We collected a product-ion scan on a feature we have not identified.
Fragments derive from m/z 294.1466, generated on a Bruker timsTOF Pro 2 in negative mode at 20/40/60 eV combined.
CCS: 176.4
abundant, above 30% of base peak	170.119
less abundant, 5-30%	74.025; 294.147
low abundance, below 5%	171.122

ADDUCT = [M-H]-
FORMULA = C14H21N3O4
SMILES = C1(OCC(=O)Nc2ccn(CC(=O)O)n2)CCCC(C)C1
